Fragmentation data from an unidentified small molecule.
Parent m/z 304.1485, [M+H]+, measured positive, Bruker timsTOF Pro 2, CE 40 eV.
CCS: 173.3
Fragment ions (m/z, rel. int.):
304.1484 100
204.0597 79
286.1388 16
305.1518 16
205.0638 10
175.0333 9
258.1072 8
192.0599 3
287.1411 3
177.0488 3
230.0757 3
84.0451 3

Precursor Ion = C16H22N3OS+
Fragments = 286.1388 C16H20N3S+; 258.1072 C14H16N3S+; 204.0597 C10H10N3S+; 175.0333 C9H7N2S+
Formula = C16H21N3OS
Smiles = CCC1(O)CCN(c2cc(C)nc(-c3cccs3)n2)CC1
